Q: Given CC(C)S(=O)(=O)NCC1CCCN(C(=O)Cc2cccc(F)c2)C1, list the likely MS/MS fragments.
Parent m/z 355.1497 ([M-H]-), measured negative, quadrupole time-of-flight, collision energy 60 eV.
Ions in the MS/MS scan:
63.963 100 O2S-
64.971 82 HO2S-
64.974 10
78.975 6
91.981 39 CH2NO2S-
95.031 2 C6H4F-
109.045 24 C7H6F-
122.028 3 C3H8NO2S-
135.025 99 C8H4FO-
159.060 55 C6H11N2OS-
176.063 4 C6H12N2O2S-
177.071 93
178.069 3
219.116 9
219.126 2
